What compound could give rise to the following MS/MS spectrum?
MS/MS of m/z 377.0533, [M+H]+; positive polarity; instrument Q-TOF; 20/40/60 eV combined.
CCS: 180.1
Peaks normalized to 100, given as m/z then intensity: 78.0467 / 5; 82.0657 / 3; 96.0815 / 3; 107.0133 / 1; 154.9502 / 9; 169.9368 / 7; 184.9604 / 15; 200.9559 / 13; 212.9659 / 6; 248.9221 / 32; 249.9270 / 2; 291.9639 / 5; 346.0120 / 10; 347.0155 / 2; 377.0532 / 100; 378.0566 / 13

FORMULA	C14H21BrN2O3S
SMILES	CNCC1CCCN(S(=O)(=O)c2ccc(OC)c(Br)c2)C1
